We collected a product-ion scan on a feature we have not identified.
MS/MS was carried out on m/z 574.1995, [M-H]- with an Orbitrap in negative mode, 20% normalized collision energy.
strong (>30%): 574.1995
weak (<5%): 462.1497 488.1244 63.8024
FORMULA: C31H33N3O6S
SMILES: O(C)c1cc(C(=O)NS(=O)(=O)c2ccccc2C)ccc1Cc1cn(C)c2ccc(NC(=O)OC3CCCC3)cc12
NAME: zafirlukast
